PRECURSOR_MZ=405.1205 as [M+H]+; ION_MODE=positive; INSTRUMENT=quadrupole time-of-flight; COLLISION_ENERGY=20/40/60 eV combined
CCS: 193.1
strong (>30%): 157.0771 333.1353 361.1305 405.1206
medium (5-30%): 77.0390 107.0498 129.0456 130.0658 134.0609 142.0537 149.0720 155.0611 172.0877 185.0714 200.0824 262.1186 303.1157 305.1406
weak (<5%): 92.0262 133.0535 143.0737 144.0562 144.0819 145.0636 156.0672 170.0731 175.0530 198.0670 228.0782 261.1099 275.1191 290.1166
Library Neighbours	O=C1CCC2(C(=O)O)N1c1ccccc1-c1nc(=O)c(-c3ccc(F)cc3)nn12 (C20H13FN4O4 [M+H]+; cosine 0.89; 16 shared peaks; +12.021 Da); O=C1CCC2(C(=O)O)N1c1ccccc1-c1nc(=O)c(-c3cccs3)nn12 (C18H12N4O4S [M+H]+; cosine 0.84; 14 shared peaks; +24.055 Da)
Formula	C21H16N4O5
Groups	carboxylic acid; lactam; methoxy; benzene ring
Smiles	c1ccc2c(c1)-c1nc(=O)c(-c3ccc(OC)cc3)nn1C1(C(=O)O)CCC(=O)N21
